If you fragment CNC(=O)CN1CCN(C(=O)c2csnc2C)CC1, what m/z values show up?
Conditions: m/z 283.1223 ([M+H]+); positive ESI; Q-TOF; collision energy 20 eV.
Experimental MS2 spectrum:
# Major [30-100%]
224.086,283.123,126.002,99.093
# Moderate [5-30%]
169.044,226.082
# Minor [0-5%]
240.082,156.114,195.059
Ion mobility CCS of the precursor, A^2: 169.6
